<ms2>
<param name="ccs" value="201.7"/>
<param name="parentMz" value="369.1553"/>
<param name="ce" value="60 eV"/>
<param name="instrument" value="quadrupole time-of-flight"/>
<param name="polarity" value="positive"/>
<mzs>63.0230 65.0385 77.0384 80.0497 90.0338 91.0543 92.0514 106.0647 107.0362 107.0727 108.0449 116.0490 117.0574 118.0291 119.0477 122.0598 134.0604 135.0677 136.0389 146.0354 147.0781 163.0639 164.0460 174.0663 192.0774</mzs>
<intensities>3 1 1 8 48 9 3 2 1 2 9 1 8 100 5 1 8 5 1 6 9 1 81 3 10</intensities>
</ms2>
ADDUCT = [M+H]+
FORMULA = C19H20N4O4
SMILES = CCn1nnc2cc(C(=O)OCC(=O)Nc3cc(C)ccc3OC)ccc21
